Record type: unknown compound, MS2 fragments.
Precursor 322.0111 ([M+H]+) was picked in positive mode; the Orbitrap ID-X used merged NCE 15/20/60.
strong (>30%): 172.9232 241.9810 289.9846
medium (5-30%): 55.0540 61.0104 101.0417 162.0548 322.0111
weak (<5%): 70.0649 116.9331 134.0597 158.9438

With [M+H]+ as the ion type, we get M = 322.0111 - 1.0073 = 321.0038.
Elemental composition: C11H16BrNO3S, +1.2 ppm, RDBE 4.
Working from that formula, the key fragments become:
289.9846 C10H13BrNO2S+, loss of methanol (CH4O)
241.9810 C9H9BrNO2+, loss of C2H8OS
172.9232 C5H2BrO2+, loss of C6H15NOS
101.0417 C5H9S+, loss of C6H8BrNO3
61.0104 C2H5S+, loss of C9H12BrNO3
Correct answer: COC(CCSC)CNC(=O)c1ccc(Br)o1 with formula C11H16BrNO3S
